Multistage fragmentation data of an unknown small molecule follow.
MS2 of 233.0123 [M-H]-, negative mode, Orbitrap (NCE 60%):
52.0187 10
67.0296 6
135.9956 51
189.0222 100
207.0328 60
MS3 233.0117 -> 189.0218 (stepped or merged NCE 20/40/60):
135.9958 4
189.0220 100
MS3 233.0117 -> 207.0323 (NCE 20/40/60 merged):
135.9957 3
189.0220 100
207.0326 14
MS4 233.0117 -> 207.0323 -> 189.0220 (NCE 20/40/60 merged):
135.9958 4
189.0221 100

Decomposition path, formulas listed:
C11H6ClN2O2- -(CO2)-> C10H6ClN2-
FORMULA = C11H7ClN2O2
SMILES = c1nc(-c2ccccc2Cl)ncc1C(=O)O
NAME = 2-(2-CHLOROPHENYL)PYRIMIDINE-5-CARBOXYLIC ACID
